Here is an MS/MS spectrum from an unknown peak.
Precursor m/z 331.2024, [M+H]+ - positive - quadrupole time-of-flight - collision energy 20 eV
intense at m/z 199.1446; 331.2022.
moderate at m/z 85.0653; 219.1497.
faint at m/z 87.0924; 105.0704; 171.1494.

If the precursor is [M+H]+, then M = 331.2024 - 1.0073 = 330.1951 Da.
10 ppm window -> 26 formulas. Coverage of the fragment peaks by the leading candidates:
C12H26N8OS +0.3 ppm, 100%
C19H26N2O3 +2.4 ppm, 100%
C13H27N6O2P +5.5 ppm, 100%
C12H23FN8O2 +7.0 ppm, 100%
Tied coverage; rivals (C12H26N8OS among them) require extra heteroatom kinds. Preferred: C19H26N2O3, +2.4 ppm, RDBE 8.
Fragment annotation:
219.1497 C13H19N2O+, loss of C6H8O2
199.1446 C10H19N2O2+, loss of C9H8O
87.0924 C4H11N2+, loss of C15H16O3
85.0653 C5H9O+, loss of C14H18N2O2
Structural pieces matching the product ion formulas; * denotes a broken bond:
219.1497 *N1CCN(C(=O)Cc2ccc(C)cc2)CC1
199.1446 *N1CCN(C(=O)C2CCCCO2)CC1
87.0924 *N1CCN(*)CC1
85.0653 *C1CCCCO1
Output: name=2-(4-methylphenyl)-1-[4-(oxane-2-carbonyl)piperazin-1-yl]ethan-1-one; formula=C19H26N2O3; smiles=Cc1ccc(CC(=O)N2CCN(C(=O)C3CCCCO3)CC2)cc1
